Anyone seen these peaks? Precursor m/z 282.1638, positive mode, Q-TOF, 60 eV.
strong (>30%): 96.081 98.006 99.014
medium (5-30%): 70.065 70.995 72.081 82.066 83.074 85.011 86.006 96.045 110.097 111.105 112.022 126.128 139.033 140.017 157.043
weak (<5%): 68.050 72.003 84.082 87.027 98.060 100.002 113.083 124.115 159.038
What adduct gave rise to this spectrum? [M+H]+. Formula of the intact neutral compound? C14H23N3OS. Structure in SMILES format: CC(C)(CN1CCCC1)NC(=O)CCc1cncs1.
